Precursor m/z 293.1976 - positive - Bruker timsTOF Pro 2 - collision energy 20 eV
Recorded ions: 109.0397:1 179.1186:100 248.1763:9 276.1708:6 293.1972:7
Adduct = [M+H]+
Formula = C15H24N4O2
Smiles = C(CC(C)C)n1ncc(C(=O)N2CCCC2C(N)=O)c1C
